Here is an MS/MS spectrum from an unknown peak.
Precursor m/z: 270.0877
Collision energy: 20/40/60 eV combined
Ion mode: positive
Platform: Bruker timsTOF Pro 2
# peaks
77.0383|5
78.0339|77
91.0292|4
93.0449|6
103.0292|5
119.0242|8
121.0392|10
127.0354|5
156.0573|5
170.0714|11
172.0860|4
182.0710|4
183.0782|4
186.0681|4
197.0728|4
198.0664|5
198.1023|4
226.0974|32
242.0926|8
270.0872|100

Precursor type [M+H-CH3OH]+; M(neutral) = 270.0877 + 31.0189 = 301.1066 Da.
Neutral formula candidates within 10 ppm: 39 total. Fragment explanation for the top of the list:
C15H15N3O4 +1.3 ppm, 96%
C12H16FN3O5 -2.5 ppm, 88%
C13H20NO5P -4.2 ppm, 77%
C9H16N7O3P +4.7 ppm, 98%
C10H15F4N3O3 +5.6 ppm, 81%
Coverage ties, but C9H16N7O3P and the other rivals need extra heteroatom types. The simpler C15H15N3O4 is right (+1.3 ppm; RDBE 10).
Main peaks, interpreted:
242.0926 C13H12N3O2+, loss of carbon monoxide (CO)
226.0974 C13H12N3O+, loss of carbon dioxide (CO2)
170.0714 C10H8N3+, loss of C4H4O3
156.0573 C9H6N3+, loss of C5H6O3
121.0392 C6H5N2O+, loss of C8H7NO2
119.0242 C6H3N2O+, loss of C8H9NO2
103.0292 C6H3N2+, loss of C8H9NO3
93.0449 C5H5N2+, loss of C9H7NO3
78.0339 C5H4N+, loss of C9H8N2O3
Annotation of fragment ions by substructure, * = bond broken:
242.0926 *c1ncccc1NC(=O)c1noc2c1CCCC2
93.0449 *Nc1cccnc1*
78.0339 *c1cccnc1*
Taken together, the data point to COC(=O)c1ncccc1NC(=O)c1noc2c1CCCC2 (C15H15N3O4).
